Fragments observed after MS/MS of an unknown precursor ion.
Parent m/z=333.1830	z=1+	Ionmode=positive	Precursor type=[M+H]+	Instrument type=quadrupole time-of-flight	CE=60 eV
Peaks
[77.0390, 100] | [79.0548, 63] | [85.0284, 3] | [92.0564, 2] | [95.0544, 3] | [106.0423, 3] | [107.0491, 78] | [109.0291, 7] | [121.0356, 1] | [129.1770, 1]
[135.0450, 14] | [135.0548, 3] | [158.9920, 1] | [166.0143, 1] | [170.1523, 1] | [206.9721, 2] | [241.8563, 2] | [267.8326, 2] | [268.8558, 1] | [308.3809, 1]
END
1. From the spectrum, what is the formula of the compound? C18H24N2O4
2. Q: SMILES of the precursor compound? C1CN(C(=O)c2ccoc2C2CC2)CCC1C1CCC(C(N)=O)O1
